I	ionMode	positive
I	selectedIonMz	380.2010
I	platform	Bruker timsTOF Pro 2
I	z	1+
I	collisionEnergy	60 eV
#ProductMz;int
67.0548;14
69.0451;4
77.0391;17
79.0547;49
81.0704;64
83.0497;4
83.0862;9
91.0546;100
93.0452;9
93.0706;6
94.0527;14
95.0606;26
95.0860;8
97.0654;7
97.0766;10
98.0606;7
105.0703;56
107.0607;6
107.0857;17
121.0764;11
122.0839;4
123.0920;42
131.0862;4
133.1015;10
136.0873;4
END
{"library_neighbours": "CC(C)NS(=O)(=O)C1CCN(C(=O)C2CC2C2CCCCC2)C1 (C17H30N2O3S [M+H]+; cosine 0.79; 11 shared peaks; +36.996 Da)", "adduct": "[M+H]+", "formula": "C19H29N3O3S", "fragments": "123.0920 C7H11N2+, 105.0703 C8H9+, 91.0546 C7H7+, 81.0704 C6H9+, 79.0547 C6H7+", "rdbe": "7", "smiles": "CCn1cc(C2CS(=O)(=O)CCN2C(=O)C2CC2C2CCCCC2)cn1"}
